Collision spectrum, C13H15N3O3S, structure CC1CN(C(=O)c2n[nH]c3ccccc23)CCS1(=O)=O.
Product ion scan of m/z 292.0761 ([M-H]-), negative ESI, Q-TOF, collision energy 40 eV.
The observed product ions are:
200.083 11 C11H10N3O-
186.068 6 C10H8N3O-
157.077 2
117.046 100 C7H5N2-
90.987 3 C2H3O2S-
